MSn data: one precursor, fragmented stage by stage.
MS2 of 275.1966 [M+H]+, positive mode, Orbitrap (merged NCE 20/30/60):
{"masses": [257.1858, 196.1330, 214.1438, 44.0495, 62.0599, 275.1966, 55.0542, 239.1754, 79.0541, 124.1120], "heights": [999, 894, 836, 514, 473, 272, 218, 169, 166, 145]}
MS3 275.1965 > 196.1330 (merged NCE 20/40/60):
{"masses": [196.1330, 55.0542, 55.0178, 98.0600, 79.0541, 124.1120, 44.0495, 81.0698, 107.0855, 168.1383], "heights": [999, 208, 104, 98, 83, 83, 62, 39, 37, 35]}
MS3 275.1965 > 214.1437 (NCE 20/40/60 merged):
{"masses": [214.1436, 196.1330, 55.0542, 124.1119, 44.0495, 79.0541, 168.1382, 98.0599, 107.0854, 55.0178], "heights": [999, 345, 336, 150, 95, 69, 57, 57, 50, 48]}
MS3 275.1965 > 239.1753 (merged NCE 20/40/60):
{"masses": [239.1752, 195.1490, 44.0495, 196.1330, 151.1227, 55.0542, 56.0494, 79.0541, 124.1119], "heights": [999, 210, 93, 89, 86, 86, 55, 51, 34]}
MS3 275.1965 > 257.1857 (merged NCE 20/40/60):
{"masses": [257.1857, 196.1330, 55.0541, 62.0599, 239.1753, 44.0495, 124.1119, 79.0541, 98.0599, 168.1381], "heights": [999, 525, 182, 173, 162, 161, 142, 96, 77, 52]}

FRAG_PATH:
C13H27N2O4+ -(C2H9NO2)-> C11H18NO2+
C13H27N2O4+ -(C2H7NO)-> C11H20NO3+
C13H27N2O4+ -(H4O2)-> C13H23N2O2+
C13H27N2O4+ -(H2O)-> C13H25N2O3+
- Neutral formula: C13H26N2O4
- Structure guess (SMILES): C(=O)(CCCCCCCC(=O)NCCO)NCCO
- Title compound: Adelmidrol
